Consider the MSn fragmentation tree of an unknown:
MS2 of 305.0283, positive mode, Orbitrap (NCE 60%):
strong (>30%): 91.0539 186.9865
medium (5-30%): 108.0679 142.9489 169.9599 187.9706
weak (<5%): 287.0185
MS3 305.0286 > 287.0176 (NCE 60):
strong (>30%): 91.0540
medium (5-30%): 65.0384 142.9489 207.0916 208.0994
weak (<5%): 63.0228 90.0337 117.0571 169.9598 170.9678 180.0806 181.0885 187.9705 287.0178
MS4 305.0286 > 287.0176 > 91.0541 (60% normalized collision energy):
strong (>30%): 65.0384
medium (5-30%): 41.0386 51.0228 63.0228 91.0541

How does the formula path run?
C14H14BrN2O+ -(H2O)-> C14H12BrN2+ -(C7H5BrN2)-> C7H7+
1. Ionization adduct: [M+H]+
2. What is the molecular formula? C14H13BrN2O
3. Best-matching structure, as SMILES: c1(C)nc(NC(=O)Cc2ccccc2)ccc1Br
